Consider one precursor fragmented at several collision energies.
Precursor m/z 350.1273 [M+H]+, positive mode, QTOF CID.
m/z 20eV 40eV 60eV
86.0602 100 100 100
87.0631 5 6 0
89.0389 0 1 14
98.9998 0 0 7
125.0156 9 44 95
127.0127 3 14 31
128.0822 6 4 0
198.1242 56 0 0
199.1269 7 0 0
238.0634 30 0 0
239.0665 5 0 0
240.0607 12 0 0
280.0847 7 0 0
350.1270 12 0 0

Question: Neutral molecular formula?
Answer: C17H20ClN3O3
Question: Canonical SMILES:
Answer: CC(C)c1nc(C2COCCN2C(=O)Cc2cccc(Cl)c2)no1
Question: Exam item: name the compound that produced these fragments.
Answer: 2-(3-chlorophenyl)-1-{3-[5-(propan-2-yl)-1,2,4-oxadiazol-3-yl]morpholin-4-yl}ethan-1-one
